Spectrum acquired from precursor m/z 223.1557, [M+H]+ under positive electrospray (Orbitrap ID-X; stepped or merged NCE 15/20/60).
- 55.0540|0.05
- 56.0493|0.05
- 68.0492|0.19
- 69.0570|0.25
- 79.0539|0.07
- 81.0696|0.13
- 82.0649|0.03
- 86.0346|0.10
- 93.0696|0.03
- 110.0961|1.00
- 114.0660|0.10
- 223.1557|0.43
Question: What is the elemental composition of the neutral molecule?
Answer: C11H18N4O
Question: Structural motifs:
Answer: secondary amine, pyrrolidine
Question: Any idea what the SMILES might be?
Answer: CCn1c(C2NCCC2C2CC2)n[nH]c1=O
